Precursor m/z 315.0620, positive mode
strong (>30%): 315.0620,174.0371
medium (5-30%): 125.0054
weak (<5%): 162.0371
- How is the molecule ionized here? [M+H]+
- Formulas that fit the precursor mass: C16H14N2OS2 (-0.1 ppm), C9H11F4N4O2P (-2.7 ppm), C13H15FN2O2S2 (-3.7 ppm), C12H14ClF3O4 (+4.6 ppm); 39 CHNOPSFCl formulas within 5 ppm
- Which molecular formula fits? C16H14N2OS2
- Which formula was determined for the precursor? C16H15N2OS2+
- Degrees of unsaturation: 11
- Structural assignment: Cc1csc(C(=O)NCc2cccnc2-c2cccs2)c1
- Instrument: Orbitrap ID-X
- Collision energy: 20% (normalized)
